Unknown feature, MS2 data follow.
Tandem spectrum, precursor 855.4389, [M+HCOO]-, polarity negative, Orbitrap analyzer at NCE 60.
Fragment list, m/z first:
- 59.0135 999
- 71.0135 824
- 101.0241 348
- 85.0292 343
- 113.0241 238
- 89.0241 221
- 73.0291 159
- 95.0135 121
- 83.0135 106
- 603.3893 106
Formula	C42H66O15
Smiles	CC1CCC2(C(=O)OC3OC(CO)C(O)C(O)C3O)CCC3(C(=O)O)C(=CCC4C5(C)CCC(OC6OC(CO)C(O)C(O)C6O)C(C)(C)C5CCC43C)C2C1C
Reported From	Tetraena coccinea, Tetraena gaetula and 3 more
